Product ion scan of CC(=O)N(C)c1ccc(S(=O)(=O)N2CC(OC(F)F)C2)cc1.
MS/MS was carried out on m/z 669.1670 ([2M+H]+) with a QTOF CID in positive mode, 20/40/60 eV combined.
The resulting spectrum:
strong (>30%): 335.087 [C13H17F2N2O4S+] 212.039
medium (5-30%): 148.079 148.074 [C9H10NO+] 122.062 94.063
